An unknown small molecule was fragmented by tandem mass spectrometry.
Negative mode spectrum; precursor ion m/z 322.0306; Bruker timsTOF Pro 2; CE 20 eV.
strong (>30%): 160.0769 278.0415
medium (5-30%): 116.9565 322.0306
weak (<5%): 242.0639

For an [M-H]- ion, the uncharged species has mass 322.0306 + 1.0073 = 323.0379 Da.
Accurate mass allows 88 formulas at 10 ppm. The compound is C15H14ClNO3S (-1.3 ppm, 9 rings plus double bonds).
Key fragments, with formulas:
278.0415 C14H13ClNOS-, loss of carbon dioxide (CO2)
242.0639 C14H12NOS-, loss of CHClO2
160.0769 C10H10NO-, loss of C5H3ClO2S
116.9565 C4H2ClS-, loss of C11H11NO3
Cleaved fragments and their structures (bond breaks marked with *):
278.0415 *C(C)(C)c1ccc(NC(=O)c2ccc(Cl)s2)cc1
242.0639 *c1ccc(C(=O)Nc2ccc(C(*)(C)C)cc2)s1
116.9565 *c1ccc(Cl)s1
These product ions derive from CC(C)(C(=O)O)c1ccc(NC(=O)c2ccc(Cl)s2)cc1, molecular formula C15H14ClNO3S.
